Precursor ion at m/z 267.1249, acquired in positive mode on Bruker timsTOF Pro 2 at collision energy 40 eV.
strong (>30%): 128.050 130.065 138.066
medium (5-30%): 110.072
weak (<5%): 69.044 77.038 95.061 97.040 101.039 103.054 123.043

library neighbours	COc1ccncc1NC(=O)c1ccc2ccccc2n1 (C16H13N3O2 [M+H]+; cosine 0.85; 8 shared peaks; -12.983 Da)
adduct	[M+H]+
candidate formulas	C12H15FN4O2 (-1.1 ppm), C7H16ClFN8 (+2.2 ppm), C15H14N4O (+3.2 ppm), C7H18N6O3S (+5.7 ppm); 20 CHNOPSFCl formulas within 10 ppm
formula	C15H14N4O
precursor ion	C15H15N4O+
fragments	138.066 C6H8N3O+; 130.065 C9H8N+; 128.050 C9H6N+
smiles	c12ccccc1nc(C(=O)Nc1cc(C)nn1C)cc2
